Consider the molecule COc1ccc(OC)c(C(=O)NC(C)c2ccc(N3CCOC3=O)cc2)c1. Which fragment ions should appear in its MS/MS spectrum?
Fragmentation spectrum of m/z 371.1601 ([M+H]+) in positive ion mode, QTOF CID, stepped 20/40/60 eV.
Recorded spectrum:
mz=77.039 int=3 (C6H5+) / mz=79.055 int=3 (C6H7+) / mz=103.054 int=5 (C8H7+) / mz=104.062 int=8 (C8H8+) / mz=105.070 int=6 (C8H9+) / mz=118.066 int=6 (C8H8N+)
mz=130.066 int=6 (C9H8N+) / mz=131.073 int=8 (C9H9N+) / mz=146.097 int=24 (C10H12N+) / mz=165.055 int=17 (C9H9O3+) / mz=182.082 int=8 (C9H12NO3+) / mz=190.087 int=100 (C11H12NO2+)
Ion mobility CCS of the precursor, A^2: 194.4
